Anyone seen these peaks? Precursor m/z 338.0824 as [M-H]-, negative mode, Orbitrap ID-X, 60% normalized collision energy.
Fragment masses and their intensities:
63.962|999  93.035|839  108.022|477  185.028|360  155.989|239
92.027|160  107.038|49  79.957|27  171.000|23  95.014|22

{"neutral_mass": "339.0889", "precursor_ion": "C14H16N3O5S-", "formula": "C14H17N3O5S", "smiles": "CCOc1ccc(S(=O)(=O)NC(C(=O)O)c2cnn(C)c2)cc1"}
